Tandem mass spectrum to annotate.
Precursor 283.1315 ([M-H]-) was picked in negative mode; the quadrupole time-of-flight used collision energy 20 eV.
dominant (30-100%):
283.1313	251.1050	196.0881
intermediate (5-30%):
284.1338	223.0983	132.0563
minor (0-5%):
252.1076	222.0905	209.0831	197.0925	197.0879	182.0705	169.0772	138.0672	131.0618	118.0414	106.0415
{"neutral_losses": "CH4O (methanol) to 251.1050", "formula": "C14H16N6O", "groups": "methoxy; nitrile; pyridine; pyrrolidine", "smiles": "COC1CN(c2nccc(C)c2C#N)CC1c1c[nH]nn1", "name": "2-[(3S,4S)-3-methoxy-4-(1H-1,2,3-triazol-4-yl)pyrrolidin-1-yl]-4-methylpyridine-3-carbonitrile"}
